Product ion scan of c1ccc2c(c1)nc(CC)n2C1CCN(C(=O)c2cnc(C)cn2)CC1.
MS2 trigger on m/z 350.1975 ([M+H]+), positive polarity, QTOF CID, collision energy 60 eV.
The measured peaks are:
66.035 7 = C4H4N+; 93.045 100 = C5H5N2+; 111.056 3; 119.061 3 = C7H7N2+;
121.040 6 = C6H5N2O+; 131.061 3 = C8H7N2+; 132.069 15 = C8H8N2+; 147.092 12 = C9H11N2+
